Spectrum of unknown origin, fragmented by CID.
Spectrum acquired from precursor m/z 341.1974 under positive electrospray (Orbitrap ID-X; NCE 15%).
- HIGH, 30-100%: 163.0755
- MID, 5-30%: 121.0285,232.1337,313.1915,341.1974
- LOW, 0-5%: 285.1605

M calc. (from [M+H]+): 341.1974 - 1.0073 = 340.1901 Da
With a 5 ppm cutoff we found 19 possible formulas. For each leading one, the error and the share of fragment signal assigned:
C19H24N4O2 +0.6 ppm, 100%
C12H24N10S -1.4 ppm, 100%
C16H25FN4O3 -2.8 ppm, 100%
The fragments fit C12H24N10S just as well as C19H24N4O2, but the true formula is C19H24N4O2 (+0.6 ppm, RDBE 10).
Which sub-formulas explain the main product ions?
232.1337 C14H18NO2+, loss of C5H7N3
163.0755 C10H11O2+, loss of C9H14N4
121.0285 C7H5O2+, loss of C12H20N4
Cleavage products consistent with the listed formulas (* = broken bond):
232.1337 *C1CCN(C(=O)c2ccc(OC(C)C)cc2)C1
163.0755 *C(=O)c1ccc(OC(C)C)cc1
121.0285 *Oc1ccc(C(*)=O)cc1
Identified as CC(C)Oc1ccc(C(=O)N2CCC(n3cc(C4CC4)nn3)C2)cc1 (molecular formula C19H24N4O2).
